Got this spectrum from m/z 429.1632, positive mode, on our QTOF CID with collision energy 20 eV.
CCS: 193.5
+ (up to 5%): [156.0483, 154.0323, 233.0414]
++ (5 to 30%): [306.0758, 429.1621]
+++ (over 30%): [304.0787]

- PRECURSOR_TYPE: [M+H]+
- Formulas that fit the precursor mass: C18H28N4O4S2 (+1.7 ppm), C15H24ClF3N6O3 (+2.0 ppm), C23H25ClF4O (+6.8 ppm), C12H25FN8O6S (-9.9 ppm); 202 CHNOPSFCl formulas within 10 ppm
- MolecularFormula: C18H28N4O4S2
- Precursor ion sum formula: C18H29N4O4S2+
- Major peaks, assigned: 304.0787 C11H18N3O3S2+; 156.0483 C7H10NOS+
- Which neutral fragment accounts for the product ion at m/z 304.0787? C7H11NO
- RDB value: 7
- Proposed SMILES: CC(=O)NCc1ccc(S(=O)(=O)N2CCN(C(=O)NC3CCCCC3)CC2)s1
